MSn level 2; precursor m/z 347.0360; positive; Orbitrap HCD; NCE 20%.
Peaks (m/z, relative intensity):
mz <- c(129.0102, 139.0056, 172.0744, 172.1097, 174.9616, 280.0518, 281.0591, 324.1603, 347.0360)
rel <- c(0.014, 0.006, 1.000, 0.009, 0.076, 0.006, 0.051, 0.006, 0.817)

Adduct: [M+H]+
Candidate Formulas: C12H15Cl2F3N2S (+0.6 ppm), C13H7FN6O3S (+0.8 ppm), C15H11ClN4O2S (-1.2 ppm), C10H8F2N6O4S (-2.5 ppm), C18H9F3O2S (+3.4 ppm); 67 CHNOPSFCl formulas within 5 ppm
Formula: C15H11ClN4O2S
Fragments: 174.9616 C6H4ClO2S+, 172.0744 C9H8N4+
Smiles: c1(S(=O)(=O)Nc2ccc(-c3cncnc3)cn2)cccc(Cl)c1
